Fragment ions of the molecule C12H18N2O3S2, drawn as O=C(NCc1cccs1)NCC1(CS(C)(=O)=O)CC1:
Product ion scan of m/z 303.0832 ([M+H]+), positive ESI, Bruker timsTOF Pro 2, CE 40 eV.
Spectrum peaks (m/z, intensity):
67.054 16 C5H7+
81.001 7 CH5O2S+
83.050 4 C5H7O+
84.081 4 C5H10N+
97.011 100 C5H5S+
99.006 6
147.048 7 C6H11O2S+
164.074 3 C6H14NO2S+
